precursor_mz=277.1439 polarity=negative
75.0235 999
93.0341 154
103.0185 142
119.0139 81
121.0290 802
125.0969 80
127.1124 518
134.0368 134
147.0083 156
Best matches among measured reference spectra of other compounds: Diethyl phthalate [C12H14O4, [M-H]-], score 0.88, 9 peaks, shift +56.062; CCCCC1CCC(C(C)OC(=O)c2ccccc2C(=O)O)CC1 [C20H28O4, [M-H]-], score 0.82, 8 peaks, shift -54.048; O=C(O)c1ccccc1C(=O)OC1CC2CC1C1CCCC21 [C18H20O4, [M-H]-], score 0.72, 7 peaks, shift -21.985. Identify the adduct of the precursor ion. [M-H]-. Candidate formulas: C10H23N4O3P (+1.4 ppm), C14H24F2OS (-1.5 ppm), C16H22O4 (-2.3 ppm), C9H19FN6O3 (+3.3 ppm); 7 CHNOPSFCl formulas within 5 ppm. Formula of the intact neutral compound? C16H22O4. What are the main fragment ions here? 147.0083 C8H3O3-; 134.0368 C8H6O2-; 127.1124 C8H15O-; 121.0290 C7H5O2-; 119.0139 C7H3O2-; 103.0185 C7H3O-; 93.0341 C6H5O-; 75.0235 C6H3-. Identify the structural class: Benzene and substituted derivatives / Benzoic acids and derivatives. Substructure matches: carboxylic acid; ester; benzene ring. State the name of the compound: 2-[(2~{S})-2-ethylhexoxy]carbonylbenzoic acid. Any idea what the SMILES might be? C(C)CCC(CC)COC(=O)c1ccccc1C(=O)O. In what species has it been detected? Eichhornia crassipes, Artemisia baldshuanica. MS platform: Orbitrap ID-X. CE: NCE 60%.
